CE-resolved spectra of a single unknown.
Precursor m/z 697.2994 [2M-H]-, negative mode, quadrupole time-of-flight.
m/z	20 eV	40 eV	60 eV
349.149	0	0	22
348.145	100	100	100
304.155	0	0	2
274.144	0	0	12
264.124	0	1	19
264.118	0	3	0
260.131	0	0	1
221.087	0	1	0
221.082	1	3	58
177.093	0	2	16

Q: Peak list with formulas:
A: 348.145 C18H22NO6-, 274.144 C16H20NO3-, 264.124 C14H18NO4-, 221.082 C12H13O4-, 177.093 C11H13O2-
Q: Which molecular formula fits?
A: C18H23NO6
Q: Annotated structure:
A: C1CN(C(=O)C(C)(C)c2ccc3c(c2)OCCO3)CC(CC(=O)O)O1
